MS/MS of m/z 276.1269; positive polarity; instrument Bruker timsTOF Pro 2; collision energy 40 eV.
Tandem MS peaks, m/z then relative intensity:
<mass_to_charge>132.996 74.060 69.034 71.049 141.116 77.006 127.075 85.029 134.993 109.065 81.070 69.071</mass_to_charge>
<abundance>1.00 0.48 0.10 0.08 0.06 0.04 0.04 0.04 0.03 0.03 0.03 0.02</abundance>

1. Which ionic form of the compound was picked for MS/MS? [M+H]+
2. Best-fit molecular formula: C12H21NO4S
3. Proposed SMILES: CC(C(=O)NC1CCCC1)S(=O)(=O)C1CCOC1
